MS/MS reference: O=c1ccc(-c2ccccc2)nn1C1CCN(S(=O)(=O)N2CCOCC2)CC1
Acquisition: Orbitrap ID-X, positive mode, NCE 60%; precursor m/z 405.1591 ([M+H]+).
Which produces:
peak | m/z | intensity | annotation
1 | 55.054 | 117 | C4H7+
2 | 82.065 | 1000 | C5H8N+
3 | 84.044 | 72 | C4H6NO+
4 | 173.071 | 154 | C10H9N2O+
5 | 177.065 | 50 | 
